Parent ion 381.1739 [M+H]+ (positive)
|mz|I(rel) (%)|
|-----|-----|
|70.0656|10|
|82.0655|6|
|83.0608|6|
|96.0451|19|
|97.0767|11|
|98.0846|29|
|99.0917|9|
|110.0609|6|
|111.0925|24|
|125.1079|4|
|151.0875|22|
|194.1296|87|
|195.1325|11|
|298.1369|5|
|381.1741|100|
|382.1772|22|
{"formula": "C18H22F2N4O3", "name": "N-[2-(difluoromethoxy)phenyl]-2-{4-[(3-methyl-1,2-oxazol-5-yl)methyl]piperazin-1-yl}acetamide", "smiles": "Cc1cc(CN2CCN(CC(=O)Nc3ccccc3OC(F)F)CC2)on1", "instrument": "Bruker timsTOF Pro 2", "collision_energy": "stepped 20/40/60 eV", "ccs": "190.8"}
